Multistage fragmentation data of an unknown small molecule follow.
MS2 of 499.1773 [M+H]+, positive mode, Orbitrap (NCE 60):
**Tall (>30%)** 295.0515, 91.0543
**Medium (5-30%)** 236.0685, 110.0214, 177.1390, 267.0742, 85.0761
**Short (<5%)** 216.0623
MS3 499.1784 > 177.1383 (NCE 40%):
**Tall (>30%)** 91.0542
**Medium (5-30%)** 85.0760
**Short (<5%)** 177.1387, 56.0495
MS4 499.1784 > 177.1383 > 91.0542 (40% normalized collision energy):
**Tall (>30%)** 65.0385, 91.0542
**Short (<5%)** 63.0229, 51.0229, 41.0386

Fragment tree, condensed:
C26H26F3N4OS+ -(C15H9F3N2OS)-> C11H17N2+ -(C4H10N2)-> C7H7+
Elemental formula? C26H25F3N4OS
2D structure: c12ccccc1CCc1c-2nc(SCC(=O)N2CCN(Cc3ccccc3)CC2)nc1C(F)(F)F
Substance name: 1-(4-benzylpiperazin-1-yl)-2-[[4-(trifluoromethyl)-5,6-dihydrobenzo[h]quinazolin-2-yl]sulfanyl]ethanone
